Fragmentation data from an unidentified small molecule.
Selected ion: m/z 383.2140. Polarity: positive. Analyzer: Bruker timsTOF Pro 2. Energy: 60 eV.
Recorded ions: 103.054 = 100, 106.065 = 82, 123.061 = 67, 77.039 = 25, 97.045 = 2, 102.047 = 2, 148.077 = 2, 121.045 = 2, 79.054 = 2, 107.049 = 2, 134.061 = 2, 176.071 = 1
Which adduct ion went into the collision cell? [M+H]+
What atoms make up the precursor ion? C23H28FN2O2+
What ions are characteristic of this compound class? 77.039 = phenyl
Formula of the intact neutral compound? C23H27FN2O2
Q: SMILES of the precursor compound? CC(=O)Nc1ccc(CC(=O)N(CCc2ccc(F)cc2)C2CCCC2)cc1
